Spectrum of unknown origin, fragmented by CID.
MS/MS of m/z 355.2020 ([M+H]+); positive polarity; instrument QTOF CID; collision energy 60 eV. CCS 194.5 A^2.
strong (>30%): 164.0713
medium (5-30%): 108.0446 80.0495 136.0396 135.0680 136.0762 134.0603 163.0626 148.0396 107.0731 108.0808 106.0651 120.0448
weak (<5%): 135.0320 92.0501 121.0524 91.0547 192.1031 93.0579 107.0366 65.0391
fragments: 164.0713 C9H10NO2+; 108.0446 C6H6NO+; 80.0495 C5H6N+
formula: C21H26N2O3
rdbe: 10
smiles: CCN(CC)c1ccc(C(=O)N2CCOC(c3ccccc3)C2)c(O)c1
